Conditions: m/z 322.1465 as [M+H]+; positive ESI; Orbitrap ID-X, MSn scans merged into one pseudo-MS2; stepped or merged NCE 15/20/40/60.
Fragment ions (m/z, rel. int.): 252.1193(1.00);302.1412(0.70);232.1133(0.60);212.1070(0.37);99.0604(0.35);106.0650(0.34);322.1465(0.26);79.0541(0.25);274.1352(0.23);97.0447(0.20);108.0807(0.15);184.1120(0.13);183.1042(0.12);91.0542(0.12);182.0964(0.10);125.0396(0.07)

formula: C15H17F2N5O
diagnostic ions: 91.0542 = benzyl/tropylium
groups: amide, benzene ring
smiles: O=C(Nc1cccc(Cc2nn[nH]n2)c1)C1CCCC(F)(F)C1
